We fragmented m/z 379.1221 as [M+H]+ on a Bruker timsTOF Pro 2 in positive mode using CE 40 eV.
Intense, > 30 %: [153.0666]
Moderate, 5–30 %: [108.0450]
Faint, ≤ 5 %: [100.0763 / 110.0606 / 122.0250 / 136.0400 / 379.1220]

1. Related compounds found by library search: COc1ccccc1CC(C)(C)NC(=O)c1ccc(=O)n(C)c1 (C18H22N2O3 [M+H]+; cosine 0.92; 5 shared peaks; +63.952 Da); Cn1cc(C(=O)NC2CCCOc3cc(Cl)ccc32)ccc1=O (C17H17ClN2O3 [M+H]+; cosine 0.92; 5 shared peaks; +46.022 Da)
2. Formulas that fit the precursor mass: C19H20ClFN2O3 (+0.5 ppm), C18H25Cl2FO3 (-4.4 ppm), C20H23FO2S2 (+6.5 ppm), C10H24Cl2N6O5 (-9.8 ppm); 142 CHNOPSFCl formulas within 10 ppm
3. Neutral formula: C19H20ClFN2O3
4. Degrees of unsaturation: 10
5. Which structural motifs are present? amide; benzene ring; pyridine; aryl fluoride; aryl chloride
6. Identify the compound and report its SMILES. Cn1cc(C(=O)NC2(Cc3ccc(F)cc3Cl)CCOCC2)ccc1=O
